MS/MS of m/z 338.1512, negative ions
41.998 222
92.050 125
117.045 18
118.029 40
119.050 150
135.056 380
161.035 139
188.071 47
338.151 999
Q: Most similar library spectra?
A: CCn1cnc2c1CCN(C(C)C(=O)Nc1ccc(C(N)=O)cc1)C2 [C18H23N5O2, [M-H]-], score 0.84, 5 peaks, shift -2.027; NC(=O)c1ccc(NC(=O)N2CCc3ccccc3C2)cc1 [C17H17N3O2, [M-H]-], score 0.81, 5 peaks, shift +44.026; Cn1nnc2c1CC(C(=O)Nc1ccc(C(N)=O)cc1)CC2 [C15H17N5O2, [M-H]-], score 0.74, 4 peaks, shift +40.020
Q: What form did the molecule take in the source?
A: [M-H]-
Q: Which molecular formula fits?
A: C19H21N3O3
Q: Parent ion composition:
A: C19H20N3O3-
Q: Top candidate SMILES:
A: COc1ccc(C2CCN(C(=O)Nc3ccc(C(N)=O)cc3)C2)cc1
Q: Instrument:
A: Orbitrap ID-X
Q: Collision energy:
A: merged NCE 20/45/60
